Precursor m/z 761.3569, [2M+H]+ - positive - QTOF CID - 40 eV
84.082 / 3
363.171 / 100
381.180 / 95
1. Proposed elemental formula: C22H24N2O4
2. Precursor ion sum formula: C44H49N4O8+
3. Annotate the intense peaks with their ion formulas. 381.180 C22H25N2O4+, 363.171 C22H23N2O3+
4. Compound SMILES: O=C(CCc1ccc(C(=O)O)cc1)NC1CCN(C(=O)c2ccccc2)CC1
